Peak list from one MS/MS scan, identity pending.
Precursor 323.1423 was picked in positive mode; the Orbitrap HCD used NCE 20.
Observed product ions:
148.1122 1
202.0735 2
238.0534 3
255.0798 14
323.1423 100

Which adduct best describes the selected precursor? [M+H]+
Exact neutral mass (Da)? 322.1351
PRECURSOR_FORMULA: C16H23N2O3S+
Peak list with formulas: 255.0798 C11H15N2O3S+
What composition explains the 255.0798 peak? C11H15N2O3S+
Loss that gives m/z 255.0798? C5H8
Candidate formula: C16H22N2O3S
Anyone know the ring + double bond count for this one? 7
Present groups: amide; aniline nitrogen; sulfonamide; benzene ring
Suggested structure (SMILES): O=C(NC1CCCC1)c1ccc(N2CCCCS2(=O)=O)cc1
